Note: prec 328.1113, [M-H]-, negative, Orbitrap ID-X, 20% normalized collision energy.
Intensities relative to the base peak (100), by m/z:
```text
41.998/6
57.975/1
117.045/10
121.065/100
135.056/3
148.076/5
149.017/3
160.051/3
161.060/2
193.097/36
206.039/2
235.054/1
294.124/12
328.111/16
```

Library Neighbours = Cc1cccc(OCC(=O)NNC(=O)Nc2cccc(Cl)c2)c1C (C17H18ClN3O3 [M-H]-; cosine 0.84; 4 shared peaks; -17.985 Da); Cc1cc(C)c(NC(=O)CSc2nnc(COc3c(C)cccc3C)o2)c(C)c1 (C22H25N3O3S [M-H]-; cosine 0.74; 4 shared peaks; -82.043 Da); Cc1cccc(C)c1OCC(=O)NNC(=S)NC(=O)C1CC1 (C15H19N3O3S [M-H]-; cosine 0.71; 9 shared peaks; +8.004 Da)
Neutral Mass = 329.1198
Candidate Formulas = C9H23N5O4S2 (-1.7 ppm), C10H24N3O5PS (+3.5 ppm), C17H19N3O2S (-3.7 ppm), C14H20ClF4NO (+4.9 ppm); 27 CHNOPSFCl formulas within 5 ppm
Formula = C17H19N3O2S
Fragments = 193.097 C10H13N2O2-, 148.076 C9H10NO-, 121.065 C8H9O-, 41.998 CNO-
Diagnostic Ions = 41.998 = cyanate
Groups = amide, aniline nitrogen, benzene ring
Smiles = Cc1ccc(C)c(OCC(=O)NNC(=S)Nc2ccccc2)c1
